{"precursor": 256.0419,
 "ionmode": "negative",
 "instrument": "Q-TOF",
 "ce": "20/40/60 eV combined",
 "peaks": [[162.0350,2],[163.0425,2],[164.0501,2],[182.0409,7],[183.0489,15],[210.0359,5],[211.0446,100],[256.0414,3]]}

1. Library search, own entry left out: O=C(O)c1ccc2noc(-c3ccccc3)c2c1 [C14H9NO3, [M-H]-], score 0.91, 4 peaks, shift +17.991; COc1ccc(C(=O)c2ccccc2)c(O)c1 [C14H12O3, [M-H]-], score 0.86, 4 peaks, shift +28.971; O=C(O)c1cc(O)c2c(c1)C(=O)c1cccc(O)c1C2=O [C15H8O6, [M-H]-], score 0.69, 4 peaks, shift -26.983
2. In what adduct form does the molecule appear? [M-H]-
3. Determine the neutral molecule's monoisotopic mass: 257.0488
4. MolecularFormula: C14H8FNO3
5. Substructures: carboxylic acid; benzene ring; aryl fluoride
6. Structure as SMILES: o1nc2ccc(C(=O)O)cc2c1-c1ccc(F)cc1
7. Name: 3-(4-fluorophenyl)-2,1-benzoxazole-5-carboxylic acid
